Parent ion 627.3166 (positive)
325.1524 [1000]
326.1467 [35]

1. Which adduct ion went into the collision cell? [2M+Na]+
2. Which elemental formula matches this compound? C17H22N2O3
3. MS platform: Bruker timsTOF Pro 2
4. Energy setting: stepped 20/40/60 eV
5. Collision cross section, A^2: 239.4
